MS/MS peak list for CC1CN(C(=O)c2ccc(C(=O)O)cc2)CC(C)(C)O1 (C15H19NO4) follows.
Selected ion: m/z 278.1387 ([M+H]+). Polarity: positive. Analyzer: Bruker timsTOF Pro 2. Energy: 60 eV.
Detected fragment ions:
# intense
121.0292, 149.0273
# moderate
75.0230, 93.0339, 103.0180
# faint
65.0391, 74.0153, 77.0387, 107.0500, 139.0392
